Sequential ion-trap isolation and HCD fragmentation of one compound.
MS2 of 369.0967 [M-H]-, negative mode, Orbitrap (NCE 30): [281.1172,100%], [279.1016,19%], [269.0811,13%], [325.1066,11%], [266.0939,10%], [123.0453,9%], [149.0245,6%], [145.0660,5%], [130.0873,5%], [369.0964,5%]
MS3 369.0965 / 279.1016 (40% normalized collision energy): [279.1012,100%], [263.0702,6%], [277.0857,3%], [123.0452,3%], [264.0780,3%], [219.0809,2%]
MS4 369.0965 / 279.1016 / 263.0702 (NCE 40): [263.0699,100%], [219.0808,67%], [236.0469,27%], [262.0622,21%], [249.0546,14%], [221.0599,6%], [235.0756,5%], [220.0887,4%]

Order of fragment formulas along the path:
C20H17O7-, minus C2H2O4 gives C18H15O3-, minus CH4 gives C17H11O3-
Which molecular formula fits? C20H18O7
Chemical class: Depsides and depsidones
Please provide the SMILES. c1c(O)cc2c(c1C)C(=O)Oc1c(C)c(O)c(C(=O)O)c(C(C)=CC)c1O2
What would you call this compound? aspergillusidone A
